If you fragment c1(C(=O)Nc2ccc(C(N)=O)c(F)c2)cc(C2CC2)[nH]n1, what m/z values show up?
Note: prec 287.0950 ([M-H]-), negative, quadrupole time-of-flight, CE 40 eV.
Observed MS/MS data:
strong (>30%): 107.061 110.041 153.047 177.048
medium (5-30%): 92.014 116.014 134.041 135.038 157.041
weak (<5%): 65.999 133.040 159.021 159.037
